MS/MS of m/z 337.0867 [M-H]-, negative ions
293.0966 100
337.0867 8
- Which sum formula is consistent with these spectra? C15H18N2O5S
- Formula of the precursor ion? C15H17N2O5S-
- Structural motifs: carboxylic acid, tertiary amine, sulfonamide, benzene ring, piperazine, furan
- Molecular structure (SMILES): Cc1c(C(=O)O)oc2ccc(S(=O)(=O)N3CCN(C)CC3)cc12
- Instrument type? Orbitrap ID-X
- CE: NCE 15
